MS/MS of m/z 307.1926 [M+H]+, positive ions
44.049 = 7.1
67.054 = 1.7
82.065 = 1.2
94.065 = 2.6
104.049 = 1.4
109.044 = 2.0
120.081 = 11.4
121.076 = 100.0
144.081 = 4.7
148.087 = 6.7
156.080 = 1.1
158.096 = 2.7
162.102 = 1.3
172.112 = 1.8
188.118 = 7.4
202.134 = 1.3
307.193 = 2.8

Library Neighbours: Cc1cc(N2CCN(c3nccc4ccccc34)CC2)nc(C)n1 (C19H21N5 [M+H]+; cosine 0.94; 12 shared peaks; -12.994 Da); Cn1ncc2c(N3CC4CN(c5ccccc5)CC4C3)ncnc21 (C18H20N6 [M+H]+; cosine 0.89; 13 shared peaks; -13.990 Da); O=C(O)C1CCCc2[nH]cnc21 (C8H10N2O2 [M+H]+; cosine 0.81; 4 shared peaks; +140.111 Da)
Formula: C19H22N4
Smiles: c1ccc(N2CC3CN(c4cc(C5CC5)ncn4)CC3C2)cc1
Name: 4-cyclopropyl-6-{5-phenyl-octahydropyrrolo[3,4-c]pyrrol-2-yl}pyrimidine
Instrument: Orbitrap ID-X
Collision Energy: NCE 60
